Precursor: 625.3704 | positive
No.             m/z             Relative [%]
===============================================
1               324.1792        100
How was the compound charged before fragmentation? [2M+Na]+
Write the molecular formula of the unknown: C16H23N5O
Composition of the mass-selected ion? C32H46N10NaO2+
Which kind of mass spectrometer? Bruker timsTOF Pro 2
CE: 20/40/60 eV combined
Collision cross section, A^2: 257.2
